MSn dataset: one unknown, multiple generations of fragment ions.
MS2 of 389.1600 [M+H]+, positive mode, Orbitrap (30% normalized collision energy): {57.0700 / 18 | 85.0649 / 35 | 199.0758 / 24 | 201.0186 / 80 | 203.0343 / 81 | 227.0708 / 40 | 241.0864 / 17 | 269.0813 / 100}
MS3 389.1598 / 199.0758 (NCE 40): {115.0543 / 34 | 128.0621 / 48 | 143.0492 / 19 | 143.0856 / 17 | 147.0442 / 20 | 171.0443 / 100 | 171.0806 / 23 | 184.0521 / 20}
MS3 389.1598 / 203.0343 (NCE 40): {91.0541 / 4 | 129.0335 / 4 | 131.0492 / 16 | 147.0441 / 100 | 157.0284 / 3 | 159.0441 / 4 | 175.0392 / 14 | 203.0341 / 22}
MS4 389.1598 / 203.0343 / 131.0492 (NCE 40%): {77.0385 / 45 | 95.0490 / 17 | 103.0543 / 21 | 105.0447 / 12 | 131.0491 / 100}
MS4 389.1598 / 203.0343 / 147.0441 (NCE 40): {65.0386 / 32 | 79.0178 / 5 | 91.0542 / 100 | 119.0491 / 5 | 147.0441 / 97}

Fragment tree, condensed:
C21H25O7+, minus C10H18O3 gives C11H7O4+, minus C2O2 gives C9H7O2+
{"formula": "C21H24O7", "name": "Heraclenol 2'-O-isovalerate", "smiles": "CC(C)CC(=O)OC(COc1c2occc2cc2ccc(=O)oc12)C(C)(C)O"}
